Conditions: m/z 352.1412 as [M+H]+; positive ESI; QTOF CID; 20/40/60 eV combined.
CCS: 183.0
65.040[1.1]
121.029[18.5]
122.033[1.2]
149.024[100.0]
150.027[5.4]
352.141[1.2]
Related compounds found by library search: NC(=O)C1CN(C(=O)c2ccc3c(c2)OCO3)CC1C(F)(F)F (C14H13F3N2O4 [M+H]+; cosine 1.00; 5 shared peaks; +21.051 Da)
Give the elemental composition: C18H17N5O3
Precursor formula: C18H18N5O3+
Assign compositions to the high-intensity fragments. 149.024 C8H5O3+, 121.029 C7H5O2+
Give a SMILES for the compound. CC(C)n1nnnc1-c1ccccc1NC(=O)c1ccc2c(c1)OCO2
